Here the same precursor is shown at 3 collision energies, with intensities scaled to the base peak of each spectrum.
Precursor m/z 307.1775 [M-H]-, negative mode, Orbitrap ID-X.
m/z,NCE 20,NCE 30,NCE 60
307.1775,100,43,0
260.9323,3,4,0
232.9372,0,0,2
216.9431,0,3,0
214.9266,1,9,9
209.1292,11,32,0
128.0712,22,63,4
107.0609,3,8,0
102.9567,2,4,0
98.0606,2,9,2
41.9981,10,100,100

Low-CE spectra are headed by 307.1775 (C15H23N4O3-); high-CE spectra are headed by 41.9981 (CNO-).
Fragments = 209.1292 C11H17N2O2-; 41.9981 CNO-
Formula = C15H24N4O3
Smiles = CCNC(=O)N1CCCCC1c1nnc(C2CCOCC2)o1
